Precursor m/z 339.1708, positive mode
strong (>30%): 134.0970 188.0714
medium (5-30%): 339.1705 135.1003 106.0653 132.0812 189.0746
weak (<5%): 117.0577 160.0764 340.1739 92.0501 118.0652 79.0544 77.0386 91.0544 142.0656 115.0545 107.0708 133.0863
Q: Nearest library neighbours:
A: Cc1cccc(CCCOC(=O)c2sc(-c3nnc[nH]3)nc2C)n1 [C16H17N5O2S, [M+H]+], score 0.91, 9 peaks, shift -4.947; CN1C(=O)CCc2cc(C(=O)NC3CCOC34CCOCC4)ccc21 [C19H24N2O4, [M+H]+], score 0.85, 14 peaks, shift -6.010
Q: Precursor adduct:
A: [M+H]+
Q: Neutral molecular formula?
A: C20H22N2O3
Q: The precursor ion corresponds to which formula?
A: C20H23N2O3+
Q: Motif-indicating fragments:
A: 91.0544 = benzyl/tropylium; 77.0386 = phenyl
Q: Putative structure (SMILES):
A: Cc1cccc(CCCOC(=O)c2ccc3c(c2)CCC(=O)N3C)n1
Q: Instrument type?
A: Bruker timsTOF Pro 2
Q: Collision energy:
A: 20/40/60 eV combined
Q: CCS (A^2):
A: 188.3
